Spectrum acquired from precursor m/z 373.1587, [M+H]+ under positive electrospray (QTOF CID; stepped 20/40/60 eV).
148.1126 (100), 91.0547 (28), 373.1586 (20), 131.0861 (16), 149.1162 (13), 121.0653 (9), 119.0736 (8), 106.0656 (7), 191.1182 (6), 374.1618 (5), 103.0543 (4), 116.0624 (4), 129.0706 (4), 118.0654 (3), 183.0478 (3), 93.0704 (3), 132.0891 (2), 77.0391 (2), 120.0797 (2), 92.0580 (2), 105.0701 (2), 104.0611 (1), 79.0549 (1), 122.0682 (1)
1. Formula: C20H24N2O3S
2. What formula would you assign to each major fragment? 191.1182 C11H15N2O+; 148.1126 C10H14N+; 131.0861 C10H11+; 129.0706 C10H9+; 119.0736 C8H9N+; 116.0624 C9H8+; 103.0543 C8H7+; 91.0547 C7H7+
3. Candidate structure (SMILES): CC(NC(=O)NCC1(c2ccccc2)CC1)c1ccc(S(C)(=O)=O)cc1
